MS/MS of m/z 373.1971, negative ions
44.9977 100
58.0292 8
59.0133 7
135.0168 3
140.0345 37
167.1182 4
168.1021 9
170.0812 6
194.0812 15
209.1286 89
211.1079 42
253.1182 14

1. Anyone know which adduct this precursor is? [M+HCOO]-
2. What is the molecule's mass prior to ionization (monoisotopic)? 328.1998
3. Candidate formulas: C17H29FN2OS (+1.3 ppm), C16H28N2O5 (-2.8 ppm), C22H26F2 (-4.1 ppm), C9H28N8O3S (-4.9 ppm); 14 CHNOPSFCl formulas within 5 ppm
4. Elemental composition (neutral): C16H28N2O5
5. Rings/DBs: 4
6. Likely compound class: Amino acids, peptides, and analogues
7. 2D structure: C(=O)(NC1CC1)C(OC(C)=O)C(CCC)NC(=O)OC(C)(C)C
8. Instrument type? Orbitrap ID-X
9. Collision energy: 20% (normalized)
